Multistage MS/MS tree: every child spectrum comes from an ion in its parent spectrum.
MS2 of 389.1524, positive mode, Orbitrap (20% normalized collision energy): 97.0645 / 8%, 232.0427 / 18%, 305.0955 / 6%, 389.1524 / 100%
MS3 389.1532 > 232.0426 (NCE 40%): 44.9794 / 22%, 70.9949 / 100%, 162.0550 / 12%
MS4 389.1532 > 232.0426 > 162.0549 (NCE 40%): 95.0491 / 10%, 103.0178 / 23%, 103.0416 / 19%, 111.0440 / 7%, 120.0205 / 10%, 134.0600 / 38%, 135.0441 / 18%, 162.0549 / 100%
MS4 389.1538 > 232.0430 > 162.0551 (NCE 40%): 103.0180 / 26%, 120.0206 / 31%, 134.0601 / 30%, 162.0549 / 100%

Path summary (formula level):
C20H25N2O4S+ -(C8H15NO2)-> C12H10NO2S+
Q: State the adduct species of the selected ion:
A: [M+H]+
Q: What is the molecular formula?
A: C20H24N2O4S
Q: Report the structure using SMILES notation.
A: COC(=O)c1ccc(-c2nc(CN3CCOC(C4CCCO4)C3)cs2)cc1
